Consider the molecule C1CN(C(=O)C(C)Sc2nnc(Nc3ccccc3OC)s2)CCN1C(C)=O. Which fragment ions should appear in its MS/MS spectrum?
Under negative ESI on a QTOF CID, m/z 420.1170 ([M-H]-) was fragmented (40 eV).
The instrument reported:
89.9478=9
132.0329=26
147.0565=22 "C8H7N2O-"
172.0509=6
174.0132=14 "C8H4N3S-"
204.0230=14
205.9853=28 "C8H4N3S2-"
237.0038=100
